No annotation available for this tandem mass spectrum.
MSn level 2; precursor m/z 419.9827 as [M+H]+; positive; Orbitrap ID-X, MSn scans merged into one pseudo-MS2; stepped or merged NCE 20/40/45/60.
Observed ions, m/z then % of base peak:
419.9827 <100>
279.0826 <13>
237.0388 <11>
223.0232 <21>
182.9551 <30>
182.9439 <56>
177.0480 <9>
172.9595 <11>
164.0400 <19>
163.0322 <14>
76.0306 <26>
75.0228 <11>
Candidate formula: C17H14BrN3OS2. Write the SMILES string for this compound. O=C(CSc1nc(N)c2c3c(sc2n1)CCC3)c1ccc(Br)cc1.
